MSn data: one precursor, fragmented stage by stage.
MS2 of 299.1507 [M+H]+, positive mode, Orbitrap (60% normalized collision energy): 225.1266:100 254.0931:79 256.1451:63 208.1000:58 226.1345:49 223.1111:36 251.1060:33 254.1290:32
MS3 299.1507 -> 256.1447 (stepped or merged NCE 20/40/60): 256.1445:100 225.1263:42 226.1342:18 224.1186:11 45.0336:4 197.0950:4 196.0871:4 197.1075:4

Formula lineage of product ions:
C16H19N4O2+ -(CHNO)-> C15H18N3O+
1. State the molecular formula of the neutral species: C16H18N4O2
2. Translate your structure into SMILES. N1(C(N)=O)CCCc2cc(-c3cncc(COC)c3)cnc21
